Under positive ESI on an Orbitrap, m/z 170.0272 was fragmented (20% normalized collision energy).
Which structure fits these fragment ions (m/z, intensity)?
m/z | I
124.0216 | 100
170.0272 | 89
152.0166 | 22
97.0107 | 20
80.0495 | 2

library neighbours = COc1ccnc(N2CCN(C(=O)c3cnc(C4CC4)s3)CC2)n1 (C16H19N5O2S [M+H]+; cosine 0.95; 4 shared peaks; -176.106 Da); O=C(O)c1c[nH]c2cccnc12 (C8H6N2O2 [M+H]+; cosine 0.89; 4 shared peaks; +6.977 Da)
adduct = [M+H]+
neutral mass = 169.0197
candidate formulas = C5HF2N5 (-0.5 ppm), C7H7NO2S (+1.0 ppm)
formula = C7H7NO2S
smiles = c1(C2CC2)scnc1C(=O)O
